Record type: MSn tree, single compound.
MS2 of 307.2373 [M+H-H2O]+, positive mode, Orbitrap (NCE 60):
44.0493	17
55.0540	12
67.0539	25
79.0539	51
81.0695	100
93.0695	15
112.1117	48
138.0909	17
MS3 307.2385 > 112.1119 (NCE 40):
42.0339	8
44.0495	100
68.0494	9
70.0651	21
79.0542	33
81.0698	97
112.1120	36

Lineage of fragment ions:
C18H31N2O2+ -(C11H17NO2)-> C7H14N+
- What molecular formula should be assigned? C18H32N2O3
- Structure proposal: CN(CC1(O)CCCC1)C(=O)NC1CCOC2(CCCCC2)C1
